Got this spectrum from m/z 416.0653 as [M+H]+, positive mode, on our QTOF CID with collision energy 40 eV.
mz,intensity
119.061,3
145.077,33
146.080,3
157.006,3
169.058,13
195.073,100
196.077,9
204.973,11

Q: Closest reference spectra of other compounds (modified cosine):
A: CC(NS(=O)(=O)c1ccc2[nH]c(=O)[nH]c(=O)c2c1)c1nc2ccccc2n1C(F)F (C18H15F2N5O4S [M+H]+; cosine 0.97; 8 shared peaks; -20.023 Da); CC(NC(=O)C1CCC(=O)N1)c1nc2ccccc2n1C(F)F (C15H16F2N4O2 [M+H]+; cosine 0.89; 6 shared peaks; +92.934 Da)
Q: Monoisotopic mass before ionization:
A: 415.0569
Q: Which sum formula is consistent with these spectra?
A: C17H16ClF2N3O3S
Q: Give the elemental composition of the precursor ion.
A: C17H17ClF2N3O3S+
Q: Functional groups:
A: methoxy, sulfonamide, benzene ring, imidazole, aryl chloride
Q: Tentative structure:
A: COc1cc(Cl)ccc1S(=O)(=O)NC(C)c1nc2ccccc2n1C(F)F
